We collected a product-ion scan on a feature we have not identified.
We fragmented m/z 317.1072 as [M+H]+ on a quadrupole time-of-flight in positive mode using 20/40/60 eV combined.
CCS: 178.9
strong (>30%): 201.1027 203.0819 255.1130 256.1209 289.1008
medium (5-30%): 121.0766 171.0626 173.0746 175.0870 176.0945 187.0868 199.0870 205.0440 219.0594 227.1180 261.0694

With [M+H]+ as the ion type, we get M = 317.1072 - 1.0073 = 316.0999.
Q: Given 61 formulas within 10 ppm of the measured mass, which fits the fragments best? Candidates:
C7H18ClFN8OS +0.8 ppm, 96%
C15H16N4O2S +1.7 ppm, 98%
C13H18FN2O4P +3.5 ppm, 71%
C10H17ClN8S +4.4 ppm, 90%
Scoring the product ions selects C15H16N4O2S (mass error +1.7 ppm, RDBE 10).
Taking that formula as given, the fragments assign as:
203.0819 C11H11N2O2+, loss of C4H6N2S
187.0868 C11H11N2O+, loss of C4H6N2OS
176.0945 C10H12N2O+, loss of C5H5N2OS
175.0870 C10H11N2O+, loss of C5H6N2OS
121.0766 C7H9N2+, loss of C8H8N2O2S
Substructures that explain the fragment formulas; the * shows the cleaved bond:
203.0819 *C(=O)Nc1ccc(N2CCCC2=O)cc1
176.0945 *Nc1ccc(N2CCCC2=O)cc1
175.0870 *Nc1ccc(N2CCCC2=O)cc1
Final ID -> CCc1nnsc1C(=O)Nc1ccc(N2CCCC2=O)cc1 | C15H16N4O2S
